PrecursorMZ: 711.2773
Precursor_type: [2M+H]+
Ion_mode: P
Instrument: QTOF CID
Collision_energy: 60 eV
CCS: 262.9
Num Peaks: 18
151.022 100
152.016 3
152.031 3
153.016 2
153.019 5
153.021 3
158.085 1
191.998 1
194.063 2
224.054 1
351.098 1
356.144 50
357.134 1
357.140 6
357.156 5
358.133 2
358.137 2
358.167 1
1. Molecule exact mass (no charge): 355.1354
2. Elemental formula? C19H21N3O2S
3. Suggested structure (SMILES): CSc1ccc(C(=O)N2CCCN(C(=O)c3ccncc3)CC2)cc1
